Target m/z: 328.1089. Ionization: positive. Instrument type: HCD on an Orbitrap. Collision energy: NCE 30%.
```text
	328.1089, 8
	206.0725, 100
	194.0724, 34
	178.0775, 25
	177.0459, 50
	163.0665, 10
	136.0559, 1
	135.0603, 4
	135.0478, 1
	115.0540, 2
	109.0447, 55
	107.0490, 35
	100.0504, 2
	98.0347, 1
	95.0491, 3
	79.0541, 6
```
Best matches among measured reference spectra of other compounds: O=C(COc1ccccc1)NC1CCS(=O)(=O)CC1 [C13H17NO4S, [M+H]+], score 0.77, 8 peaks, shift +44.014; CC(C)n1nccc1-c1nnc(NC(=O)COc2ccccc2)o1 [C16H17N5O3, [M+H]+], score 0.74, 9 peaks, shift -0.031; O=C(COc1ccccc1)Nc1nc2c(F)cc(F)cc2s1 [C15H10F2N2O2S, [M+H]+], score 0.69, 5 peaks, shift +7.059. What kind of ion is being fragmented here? [M+H]+. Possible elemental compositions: C9H15F6N3O3 (-0.4 ppm), C17H14FN3O3 (-0.9 ppm), C11H19ClF5NO2 (-2.5 ppm), C12H14F5N3O2 (+3.1 ppm); 31 CHNOPSFCl formulas within 5 ppm. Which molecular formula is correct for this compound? C17H14FN3O3. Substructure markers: 109.0447 = fluorobenzyl. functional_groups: amide; benzene ring; aryl fluoride. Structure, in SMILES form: O=C(COc1ccccc1)Nc1nnc(Cc2ccc(F)cc2)o1.
